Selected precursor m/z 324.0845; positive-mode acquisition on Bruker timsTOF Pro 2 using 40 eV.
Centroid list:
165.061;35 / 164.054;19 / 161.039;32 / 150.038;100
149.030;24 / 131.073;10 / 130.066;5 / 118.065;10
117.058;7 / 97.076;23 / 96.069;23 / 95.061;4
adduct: [M+H]+
precursor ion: C14H18N3O2S2+
fragments: 165.061 C9H11NS+, 150.038 C8H8NS+, 149.030 C8H7NS+, 97.076 C5H9N2+, 96.069 C5H8N2+
formula: C14H17N3O2S2
smiles: Cc1n[nH]c(C)c1S(=O)(=O)N1c2ccccc2SCC1C
